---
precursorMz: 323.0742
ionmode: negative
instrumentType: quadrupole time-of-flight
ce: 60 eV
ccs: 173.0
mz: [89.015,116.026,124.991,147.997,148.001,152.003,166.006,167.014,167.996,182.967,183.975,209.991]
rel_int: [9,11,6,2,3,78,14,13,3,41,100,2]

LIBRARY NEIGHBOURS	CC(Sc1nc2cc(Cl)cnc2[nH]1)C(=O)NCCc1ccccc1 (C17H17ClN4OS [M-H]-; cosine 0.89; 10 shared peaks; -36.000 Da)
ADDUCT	[M-H]-
CANDIDATE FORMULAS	C7H16F4N6S2 (+0.2 ppm), C14H17ClN4OS (+1.0 ppm), C11H18ClFN4O2S (-2.5 ppm), C10H21N4O2PS2 (-8.9 ppm); 83 CHNOPSFCl formulas within 10 ppm
FORMULA	C14H17ClN4OS
FRAGMENTS	183.975 C6H3ClN3S-; 152.003 C6H3ClN3-; 116.026 C6H2N3-
SMILES	CC(Sc1nc2ncc(Cl)cc2[nH]1)C(=O)NC1CCCC1
